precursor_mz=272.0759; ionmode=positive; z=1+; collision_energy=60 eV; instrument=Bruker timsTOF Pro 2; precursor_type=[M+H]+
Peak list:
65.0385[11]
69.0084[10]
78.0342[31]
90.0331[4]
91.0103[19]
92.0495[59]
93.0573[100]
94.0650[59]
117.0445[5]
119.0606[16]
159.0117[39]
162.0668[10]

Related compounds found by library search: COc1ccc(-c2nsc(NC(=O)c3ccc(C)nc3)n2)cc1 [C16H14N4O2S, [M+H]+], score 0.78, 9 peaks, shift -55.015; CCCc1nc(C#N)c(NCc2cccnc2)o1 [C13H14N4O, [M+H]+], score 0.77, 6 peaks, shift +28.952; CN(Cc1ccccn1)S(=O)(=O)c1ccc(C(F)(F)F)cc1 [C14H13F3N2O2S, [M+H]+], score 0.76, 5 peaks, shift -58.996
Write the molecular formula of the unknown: C10H8F3N5O
MS2 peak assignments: 159.0117 C4HF2N4O+; 119.0606 C7H7N2+; 94.0650 C6H8N+; 92.0495 C6H6N+; 78.0342 C5H4N+
What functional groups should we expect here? amide, pyridine, trifluoromethyl
Give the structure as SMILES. Cc1ccc(C(=O)Nc2nnc(C(F)(F)F)[nH]2)cn1
